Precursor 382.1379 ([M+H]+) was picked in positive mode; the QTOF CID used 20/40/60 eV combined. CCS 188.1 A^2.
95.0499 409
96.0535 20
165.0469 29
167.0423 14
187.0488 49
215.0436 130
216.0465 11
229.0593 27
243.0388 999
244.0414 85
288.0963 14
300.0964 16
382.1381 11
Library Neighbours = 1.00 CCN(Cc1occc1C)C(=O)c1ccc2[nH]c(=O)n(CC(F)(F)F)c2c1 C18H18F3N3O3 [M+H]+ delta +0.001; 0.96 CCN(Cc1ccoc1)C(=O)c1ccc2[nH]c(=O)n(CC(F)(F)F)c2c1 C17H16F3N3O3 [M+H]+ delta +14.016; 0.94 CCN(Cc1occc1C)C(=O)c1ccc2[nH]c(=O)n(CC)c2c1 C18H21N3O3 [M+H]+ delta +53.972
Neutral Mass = 381.1300
Formula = C18H18F3N3O3
Smiles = CCN(Cc1occc1C)C(=O)c1ccc2c(c1)[nH]c(=O)n2CC(F)(F)F
